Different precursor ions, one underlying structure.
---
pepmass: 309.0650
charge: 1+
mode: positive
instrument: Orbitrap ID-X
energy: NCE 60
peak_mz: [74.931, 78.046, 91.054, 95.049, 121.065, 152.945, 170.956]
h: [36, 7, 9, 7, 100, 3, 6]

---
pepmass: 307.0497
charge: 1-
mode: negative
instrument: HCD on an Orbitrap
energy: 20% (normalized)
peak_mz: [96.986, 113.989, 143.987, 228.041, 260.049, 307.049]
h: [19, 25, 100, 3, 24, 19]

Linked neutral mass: 308.0577 from 309.0650 as [M+H]+, 308.0570 from 307.0497 as [M-H]-
Which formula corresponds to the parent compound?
C12H12N4O4S
Assign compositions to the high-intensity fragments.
from the [M+H]+ precursor, 121.065 C8H9O+; 95.049 C6H7O+; 91.054 C7H7+; 78.046 C6H6+
What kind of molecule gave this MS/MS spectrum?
Organoheterocyclic compounds > Azoles > Thiazoles
Enter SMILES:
COc1ccc(CNC(=O)Nc2ncc([N+](=O)[O-])s2)cc1
So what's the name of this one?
AR-A014418
